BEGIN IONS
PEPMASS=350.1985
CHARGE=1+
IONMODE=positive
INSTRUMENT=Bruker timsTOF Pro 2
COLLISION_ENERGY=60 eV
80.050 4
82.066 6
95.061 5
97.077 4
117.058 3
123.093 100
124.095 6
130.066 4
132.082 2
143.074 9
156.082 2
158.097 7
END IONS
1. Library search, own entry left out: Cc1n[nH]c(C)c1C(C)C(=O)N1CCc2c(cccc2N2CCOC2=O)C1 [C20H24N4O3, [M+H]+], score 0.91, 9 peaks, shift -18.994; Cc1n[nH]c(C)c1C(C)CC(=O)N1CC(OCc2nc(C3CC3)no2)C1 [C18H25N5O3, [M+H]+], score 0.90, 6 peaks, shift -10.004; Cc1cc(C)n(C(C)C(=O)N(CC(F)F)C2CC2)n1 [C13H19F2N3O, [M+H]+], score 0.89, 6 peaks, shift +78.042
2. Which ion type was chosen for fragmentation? [M+H]+
3. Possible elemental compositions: C20H23N5O (+2.8 ppm), C16H31NO5S (-3.1 ppm), C11H26F3N5O4 (-7.1 ppm); 27 CHNOPSFCl formulas within 10 ppm
4. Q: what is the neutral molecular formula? C20H23N5O
5. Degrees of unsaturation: 12
6. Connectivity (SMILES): Cc1cc(C)n(C(C)C(=O)N2CC(n3cccn3)Cc3ccccc32)n1
